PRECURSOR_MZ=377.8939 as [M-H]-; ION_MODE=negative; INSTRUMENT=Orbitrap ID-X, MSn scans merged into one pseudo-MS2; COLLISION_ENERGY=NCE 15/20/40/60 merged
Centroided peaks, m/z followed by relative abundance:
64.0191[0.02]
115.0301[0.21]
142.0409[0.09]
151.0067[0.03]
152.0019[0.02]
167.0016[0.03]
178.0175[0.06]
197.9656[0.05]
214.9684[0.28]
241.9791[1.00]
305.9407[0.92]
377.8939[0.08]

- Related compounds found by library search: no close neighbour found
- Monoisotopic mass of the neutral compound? 378.9022
- Candidate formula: C8H8Cl3N3O4S2
- Structural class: Benzothiadiazines
- Which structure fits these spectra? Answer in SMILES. S(N)(=O)(=O)c1cc2c(cc1Cl)NC(C(Cl)Cl)NS2(=O)=O
